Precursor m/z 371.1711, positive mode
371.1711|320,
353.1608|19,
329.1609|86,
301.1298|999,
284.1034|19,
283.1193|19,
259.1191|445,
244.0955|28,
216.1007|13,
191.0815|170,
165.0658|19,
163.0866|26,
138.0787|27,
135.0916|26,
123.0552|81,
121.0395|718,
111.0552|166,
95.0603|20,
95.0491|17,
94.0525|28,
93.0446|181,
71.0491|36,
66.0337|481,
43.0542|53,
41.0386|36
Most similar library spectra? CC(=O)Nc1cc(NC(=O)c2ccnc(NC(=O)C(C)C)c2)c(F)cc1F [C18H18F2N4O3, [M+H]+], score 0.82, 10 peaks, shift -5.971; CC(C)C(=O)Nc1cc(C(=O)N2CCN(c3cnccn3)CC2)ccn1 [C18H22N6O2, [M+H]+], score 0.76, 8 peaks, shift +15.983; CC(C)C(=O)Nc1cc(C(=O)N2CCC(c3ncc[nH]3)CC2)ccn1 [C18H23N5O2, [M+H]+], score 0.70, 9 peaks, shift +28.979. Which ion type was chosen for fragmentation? [M+H]+. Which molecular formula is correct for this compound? C19H22N4O4. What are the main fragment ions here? 329.1609 C17H21N4O3+; 301.1298 C15H17N4O3+; 259.1191 C13H15N4O2+; 191.0815 C10H11N2O2+; 123.0552 C6H7N2O+; 121.0395 C6H5N2O+; 93.0446 C5H5N2+; 66.0337 C4H4N+. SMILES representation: COc1ccc(NC(C)=O)cc1NC(=O)c1ccnc(NC(=O)C(C)C)c1. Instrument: Orbitrap ID-X, MSn scans merged into one pseudo-MS2. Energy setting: NCE 20/30/40/60 merged.
